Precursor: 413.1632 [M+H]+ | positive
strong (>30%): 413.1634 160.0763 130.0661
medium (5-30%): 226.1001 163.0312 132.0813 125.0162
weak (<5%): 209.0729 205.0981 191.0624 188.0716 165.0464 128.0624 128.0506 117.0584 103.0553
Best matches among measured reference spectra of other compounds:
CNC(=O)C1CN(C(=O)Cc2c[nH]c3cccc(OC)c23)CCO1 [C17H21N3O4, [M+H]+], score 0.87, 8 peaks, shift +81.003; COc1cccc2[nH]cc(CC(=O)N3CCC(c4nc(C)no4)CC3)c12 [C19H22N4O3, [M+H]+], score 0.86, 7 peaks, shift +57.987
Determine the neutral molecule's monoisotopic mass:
412.1554
Which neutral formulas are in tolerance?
C23H25ClN2O3 (+1.3 ppm), C14H21FN10O2S (+1.3 ppm), C16H21F5N4O3 (+6.2 ppm), C16H30ClFN4OS2 (+6.2 ppm), C17H17FN10O2 (+9.5 ppm); 162 CHNOPSFCl formulas within 10 ppm
What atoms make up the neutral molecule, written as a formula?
C23H25ClN2O3
Parent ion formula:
C23H26ClN2O3+
Q: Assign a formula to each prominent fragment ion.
226.1001 C12H17ClNO+, 160.0763 C10H10NO+, 132.0813 C9H10N+, 130.0661 C9H8N+, 125.0162 C7H6Cl+
Is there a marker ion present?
130.0661 = indolylmethyl (quinolinium), 125.0162 = chlorobenzyl
Substructures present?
amide; methoxy; benzene ring; indole; aryl chloride
Give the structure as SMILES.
COc1cccc2[nH]cc(CC(=O)NCC3(c4ccc(Cl)cc4)CCOCC3)c12
MS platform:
Bruker timsTOF Pro 2
Which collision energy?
20/40/60 eV combined
CCS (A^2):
195.7
